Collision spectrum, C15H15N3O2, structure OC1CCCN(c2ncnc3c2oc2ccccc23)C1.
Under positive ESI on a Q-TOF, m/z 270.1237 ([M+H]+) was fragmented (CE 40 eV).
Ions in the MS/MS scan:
large (above 30% of base peak) at m/z 186.067 [C10H8N3O+], 270.124 [C15H16N3O2+].
medium (5-30%) at m/z 159.056, 170.048 [C10H6N2O+], 171.055 [C10H7N2O+], 184.064, 198.067 [C11H8N3O+], 199.073, 211.075, 224.082 [C13H10N3O+], 252.113 [C15H14N3O+].
small (below 5%) at m/z 132.045, 160.039, 200.081 [C11H10N3O+], 211.051 [C12H7N2O2+], 228.077 [C12H10N3O2+].
Collision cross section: 159.1
